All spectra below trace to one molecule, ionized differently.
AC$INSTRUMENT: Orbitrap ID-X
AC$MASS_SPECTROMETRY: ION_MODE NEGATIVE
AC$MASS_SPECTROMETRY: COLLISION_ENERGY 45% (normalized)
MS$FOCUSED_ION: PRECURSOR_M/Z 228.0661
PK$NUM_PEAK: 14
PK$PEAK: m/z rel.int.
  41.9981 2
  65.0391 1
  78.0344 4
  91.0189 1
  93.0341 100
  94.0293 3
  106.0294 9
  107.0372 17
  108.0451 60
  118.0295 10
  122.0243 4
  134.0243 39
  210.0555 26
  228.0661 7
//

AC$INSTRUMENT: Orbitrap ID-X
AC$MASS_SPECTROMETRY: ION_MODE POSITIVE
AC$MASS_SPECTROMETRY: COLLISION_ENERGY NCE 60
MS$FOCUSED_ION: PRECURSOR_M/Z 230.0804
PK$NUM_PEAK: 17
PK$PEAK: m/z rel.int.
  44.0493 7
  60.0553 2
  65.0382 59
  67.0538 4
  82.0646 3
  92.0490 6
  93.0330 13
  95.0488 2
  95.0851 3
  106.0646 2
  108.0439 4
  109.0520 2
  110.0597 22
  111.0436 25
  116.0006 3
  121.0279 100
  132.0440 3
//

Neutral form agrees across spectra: 229.0734 from 228.0661 as [M-H]-; 229.0731 from 230.0804 as [M+H]+.
Q: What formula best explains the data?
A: C13H11NO3
Q: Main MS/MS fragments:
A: from the [M+H]+ precursor, 121.0279 C7H5O2+; 110.0597 C6H8NO+; 93.0330 C6H5O+; 92.0490 C6H6N+; 65.0382 C5H5+
Q: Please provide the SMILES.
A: O=C(Nc1ccc(O)cc1)c1ccccc1O
Q: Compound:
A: osalmid
